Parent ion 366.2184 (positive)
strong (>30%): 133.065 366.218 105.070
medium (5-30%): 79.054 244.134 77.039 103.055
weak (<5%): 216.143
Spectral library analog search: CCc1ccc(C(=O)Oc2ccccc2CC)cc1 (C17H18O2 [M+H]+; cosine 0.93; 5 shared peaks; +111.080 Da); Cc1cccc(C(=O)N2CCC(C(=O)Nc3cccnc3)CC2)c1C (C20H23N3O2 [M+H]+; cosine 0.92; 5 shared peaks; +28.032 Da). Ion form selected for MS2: [M+H]+. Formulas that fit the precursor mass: C22H27N3O2 (+2.2 ppm), C19H28F5N (-8.4 ppm), C20H26F3N3 (+8.9 ppm); 34 CHNOPSFCl formulas within 10 ppm. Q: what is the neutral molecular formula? C22H27N3O2. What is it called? 1-(3,5-dimethylbenzoyl)-N-[1-(pyridin-4-yl)ethyl]piperidine-3-carboxamide. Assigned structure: c1c(C)cc(C)cc1C(=O)N1CCCC(C(=O)NC(C)c2ccncc2)C1. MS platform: Bruker timsTOF Pro 2. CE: stepped 20/40/60 eV. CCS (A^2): 185.5.
